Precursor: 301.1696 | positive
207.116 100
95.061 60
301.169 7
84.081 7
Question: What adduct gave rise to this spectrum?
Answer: [M+H]+
Question: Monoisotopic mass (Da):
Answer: 300.1620
Question: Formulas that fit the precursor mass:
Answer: C11H18F2N8 (+0.2 ppm), C13H21F5N2 (-0.6 ppm), C13H24N4O2S (+1.1 ppm), C12H26ClFN2O3 (+2.4 ppm); 20 CHNOPSFCl formulas within 10 ppm
Question: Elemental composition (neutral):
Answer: C13H24N4O2S
Question: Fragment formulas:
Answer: 207.116 C8H19N2O2S+; 95.061 C5H7N2+; 84.081 C5H10N+
Question: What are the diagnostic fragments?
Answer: 84.081 = tetrahydropyridinium (piperidine type)
Question: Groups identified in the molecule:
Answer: tertiary amine, sulfonamide, piperidine, pyrazole
Question: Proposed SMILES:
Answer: CCCS(=O)(=O)NC1CCN(Cc2c[nH]nc2C)CC1
Question: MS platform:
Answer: Bruker timsTOF Pro 2
Question: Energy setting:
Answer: 20 eV
Question: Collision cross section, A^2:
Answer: 170.3
